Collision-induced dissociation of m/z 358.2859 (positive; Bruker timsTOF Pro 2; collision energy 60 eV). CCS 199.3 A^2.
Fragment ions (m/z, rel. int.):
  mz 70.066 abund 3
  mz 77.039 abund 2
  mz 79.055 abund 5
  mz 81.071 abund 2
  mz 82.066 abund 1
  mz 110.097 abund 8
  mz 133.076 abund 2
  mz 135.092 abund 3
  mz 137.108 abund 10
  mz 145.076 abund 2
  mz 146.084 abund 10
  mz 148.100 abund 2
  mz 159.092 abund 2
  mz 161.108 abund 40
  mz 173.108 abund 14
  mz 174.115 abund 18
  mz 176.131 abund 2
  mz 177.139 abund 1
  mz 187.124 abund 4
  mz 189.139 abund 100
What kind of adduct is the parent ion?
[M+H]+
Provide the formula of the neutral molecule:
C22H35N3O
Proposed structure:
CC(C)C1CCC(C(=O)N2CCCC2c2nc3c(n2C)CCCC3)CC1
